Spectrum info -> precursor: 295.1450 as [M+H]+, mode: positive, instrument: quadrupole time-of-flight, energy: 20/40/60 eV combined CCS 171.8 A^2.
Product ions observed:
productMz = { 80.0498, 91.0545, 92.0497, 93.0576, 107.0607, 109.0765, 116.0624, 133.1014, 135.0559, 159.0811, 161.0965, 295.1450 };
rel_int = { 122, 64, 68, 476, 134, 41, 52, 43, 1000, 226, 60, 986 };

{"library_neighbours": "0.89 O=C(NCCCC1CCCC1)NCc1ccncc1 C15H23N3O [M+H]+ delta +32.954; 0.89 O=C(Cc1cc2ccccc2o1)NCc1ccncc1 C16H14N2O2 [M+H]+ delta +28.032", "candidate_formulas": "C10H20ClFN6O (+2.1 ppm), C18H18N2O2 (+3.0 ppm), C17H23ClO2 (-3.2 ppm), C10H23ClN6S (-5.5 ppm), C15H22N2O2S (-8.4 ppm); 24 CHNOPSFCl formulas within 10 ppm", "formula": "C18H18N2O2", "fragments": "159.0811 C11H11O+, 135.0559 C7H7N2O+, 93.0576 C6H7N+", "groups": "amide; benzene ring; pyridine; furan", "smiles": "Cc1cc(C)c2c(CC(=O)NCc3ccncc3)coc2c1"}
